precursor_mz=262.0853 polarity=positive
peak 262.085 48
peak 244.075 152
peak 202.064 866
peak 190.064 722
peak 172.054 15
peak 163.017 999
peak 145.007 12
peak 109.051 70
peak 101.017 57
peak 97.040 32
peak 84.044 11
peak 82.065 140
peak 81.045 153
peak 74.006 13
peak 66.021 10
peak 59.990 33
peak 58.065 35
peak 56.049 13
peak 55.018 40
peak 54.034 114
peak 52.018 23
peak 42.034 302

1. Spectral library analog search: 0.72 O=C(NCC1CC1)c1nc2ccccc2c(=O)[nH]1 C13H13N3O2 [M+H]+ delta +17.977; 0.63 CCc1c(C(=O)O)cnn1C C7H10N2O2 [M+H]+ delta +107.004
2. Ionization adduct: [M+H]+
3. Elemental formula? C9H15N3O4S
4. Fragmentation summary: 202.064 C7H12N3O2S+; 190.064 C6H12N3O2S+; 42.034 C2H4N+
5. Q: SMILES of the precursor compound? CCN(CCC(=O)O)S(=O)(=O)c1cn(C)cn1
6. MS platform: Orbitrap ID-X, MSn scans merged into one pseudo-MS2
7. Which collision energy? stepped or merged NCE 20/30/40/60
